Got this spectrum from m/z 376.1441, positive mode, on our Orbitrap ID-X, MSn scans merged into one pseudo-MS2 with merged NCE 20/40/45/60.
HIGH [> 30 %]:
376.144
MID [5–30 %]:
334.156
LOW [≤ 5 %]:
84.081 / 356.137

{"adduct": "[M+Na]+", "candidate_formulas": "C17H21F2N3O3 (-0.6 ppm), C14H28ClN3O3S (+2.5 ppm), C19H25ClFNO2 (-2.6 ppm), C12H24FN5O4S (+4.5 ppm); 29 CHNOPSFCl formulas within 5 ppm", "formula": "C17H21F2N3O3", "fragments": "356.137 C17H20FN3NaO3+, 334.156 C17H21FN3O3+, 84.081 C5H10N+", "smiles": "O=C(NC1CC1)C1CCCN(C(=O)c2cccc(OCC(F)F)n2)C1"}
